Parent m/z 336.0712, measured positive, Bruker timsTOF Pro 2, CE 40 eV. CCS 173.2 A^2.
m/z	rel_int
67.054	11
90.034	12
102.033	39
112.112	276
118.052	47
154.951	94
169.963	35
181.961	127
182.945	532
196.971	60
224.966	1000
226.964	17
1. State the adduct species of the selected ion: [M+H]+
2. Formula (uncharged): C15H18BrN3O
3. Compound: {[5-(2-bromophenyl)-1,3,4-oxadiazol-2-yl]methyl}(1-cyclopropylethyl)methylamine
4. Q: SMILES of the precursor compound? C1(C(C)N(C)Cc2nnc(-c3ccccc3Br)o2)CC1
